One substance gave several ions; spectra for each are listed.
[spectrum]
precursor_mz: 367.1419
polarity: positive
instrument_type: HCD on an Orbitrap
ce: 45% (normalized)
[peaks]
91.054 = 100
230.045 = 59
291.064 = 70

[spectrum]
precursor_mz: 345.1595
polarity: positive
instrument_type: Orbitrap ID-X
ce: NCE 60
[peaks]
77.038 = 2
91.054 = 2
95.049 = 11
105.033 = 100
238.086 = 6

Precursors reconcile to 344.1527 from 367.1419 as [M+Na]+, 344.1522 from 345.1595 as [M+H]+.
1. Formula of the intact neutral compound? C22H20N2O2
2. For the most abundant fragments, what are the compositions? from the [M+H]+ precursor, 238.086 C15H12NO2+; 105.033 C7H5O+
3. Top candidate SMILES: CN(C(=O)c1ccccc1)c1ccccc1C(=O)NCc1ccccc1
